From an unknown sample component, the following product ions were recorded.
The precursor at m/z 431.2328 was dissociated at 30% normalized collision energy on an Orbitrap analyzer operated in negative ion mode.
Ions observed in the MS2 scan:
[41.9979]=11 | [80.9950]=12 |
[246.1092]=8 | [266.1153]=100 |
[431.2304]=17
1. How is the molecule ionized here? [M-H]-
2. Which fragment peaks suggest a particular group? 41.9979 = cyanate
3. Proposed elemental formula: C22H32F4N2O2
4. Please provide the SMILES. CC(NC(=O)C(F)(F)C(F)(F)C(=O)NC(C)C1CC2CCC1C2)C1CC2CCC1C2
